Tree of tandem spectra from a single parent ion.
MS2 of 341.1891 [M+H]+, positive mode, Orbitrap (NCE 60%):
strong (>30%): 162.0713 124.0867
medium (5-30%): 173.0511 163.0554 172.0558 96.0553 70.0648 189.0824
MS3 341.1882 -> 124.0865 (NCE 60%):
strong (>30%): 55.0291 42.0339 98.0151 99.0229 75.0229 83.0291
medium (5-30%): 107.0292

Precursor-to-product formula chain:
C18H22FN6+ -(C12H12FN3)-> C6H10N3+
1. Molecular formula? C18H21FN6
2. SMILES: CCn1nc(C)c(CN2CCc3[nH]cnc3C2c2ccc(F)cc2)n1
